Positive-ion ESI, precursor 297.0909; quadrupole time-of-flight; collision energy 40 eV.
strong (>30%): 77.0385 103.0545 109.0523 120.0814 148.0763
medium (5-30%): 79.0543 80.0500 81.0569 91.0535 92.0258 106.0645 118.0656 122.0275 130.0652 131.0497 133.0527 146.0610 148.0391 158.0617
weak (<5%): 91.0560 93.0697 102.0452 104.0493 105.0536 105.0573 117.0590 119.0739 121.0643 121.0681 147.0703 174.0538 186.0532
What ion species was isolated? [M+H]+. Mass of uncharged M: 296.0831. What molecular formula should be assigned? C13H16N2O4S. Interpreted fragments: 148.0763 C9H10NO+; 109.0523 C6H7NO+; 103.0545 C8H7+. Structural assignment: C#CCOc1cccc(NC(=O)CNS(=O)(=O)CC)c1.
